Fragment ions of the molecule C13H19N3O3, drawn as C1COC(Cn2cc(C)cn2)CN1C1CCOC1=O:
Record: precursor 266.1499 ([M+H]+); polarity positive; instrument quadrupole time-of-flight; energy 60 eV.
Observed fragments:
m/z:70.066 int:11 annotation:C4H8N+
m/z:72.045 int:30 annotation:C3H6NO+
m/z:80.051 int:18 annotation:C5H6N+
m/z:81.058 int:8 annotation:C5H7N+
m/z:82.066 int:13 annotation:C5H8N+
m/z:83.061 int:38 annotation:C4H7N2+
m/z:84.045 int:27 annotation:C4H6NO+
m/z:94.065 int:30 annotation:C6H8N+
m/z:95.061 int:100 annotation:C5H7N2+
m/z:98.061 int:6 annotation:C5H8NO+
m/z:99.069 int:11 annotation:C5H9NO+
m/z:100.040 int:25 annotation:C4H6NO2+
m/z:109.077 int:29 annotation:C6H9N2+
m/z:121.077 int:72 annotation:C7H9N2+
m/z:137.071 int:8 annotation:C7H9N2O+
m/z:139.087 int:71 annotation:C7H11N2O+
CCS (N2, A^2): 154.7
